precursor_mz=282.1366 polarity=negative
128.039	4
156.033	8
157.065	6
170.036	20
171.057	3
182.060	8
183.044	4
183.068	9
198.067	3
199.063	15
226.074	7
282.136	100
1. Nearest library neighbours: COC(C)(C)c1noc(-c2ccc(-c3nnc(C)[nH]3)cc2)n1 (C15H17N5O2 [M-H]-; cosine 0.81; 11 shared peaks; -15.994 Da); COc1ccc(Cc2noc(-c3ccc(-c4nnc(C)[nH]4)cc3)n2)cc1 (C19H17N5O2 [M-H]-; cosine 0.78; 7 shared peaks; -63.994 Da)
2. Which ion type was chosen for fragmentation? [M-H]-
3. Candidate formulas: C15H17N5O (+2.0 ppm), C12H18FN5O2 (-2.0 ppm), C15H25NS2 (+3.7 ppm), C11H25NO5S (-5.2 ppm), C12H21N5OS (-9.9 ppm); 17 CHNOPSFCl formulas within 10 ppm
4. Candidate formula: C15H17N5O
5. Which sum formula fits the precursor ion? C15H16N5O-
6. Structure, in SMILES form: Cc1nnc(-c2ccc(-c3nc(C(C)(C)C)no3)cc2)[nH]1
7. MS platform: Bruker timsTOF Pro 2
8. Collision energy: 20/40/60 eV combined
9. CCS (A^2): 177.7
